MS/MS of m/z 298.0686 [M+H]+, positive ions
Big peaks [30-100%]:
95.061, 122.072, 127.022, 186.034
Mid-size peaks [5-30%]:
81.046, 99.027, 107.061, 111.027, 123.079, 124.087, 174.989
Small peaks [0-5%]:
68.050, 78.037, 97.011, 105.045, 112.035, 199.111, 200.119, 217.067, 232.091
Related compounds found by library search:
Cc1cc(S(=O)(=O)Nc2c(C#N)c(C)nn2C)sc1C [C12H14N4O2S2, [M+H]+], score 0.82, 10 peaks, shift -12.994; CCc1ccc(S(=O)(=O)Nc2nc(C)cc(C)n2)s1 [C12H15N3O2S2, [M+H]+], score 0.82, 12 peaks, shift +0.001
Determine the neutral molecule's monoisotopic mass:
297.0606
What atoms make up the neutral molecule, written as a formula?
C12H15N3O2S2
What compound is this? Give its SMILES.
Cc1cc(C)nc(NS(=O)(=O)c2cc(C)c(C)s2)n1
Which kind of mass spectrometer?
Bruker timsTOF Pro 2
Collision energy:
40 eV
Collision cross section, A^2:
166.8
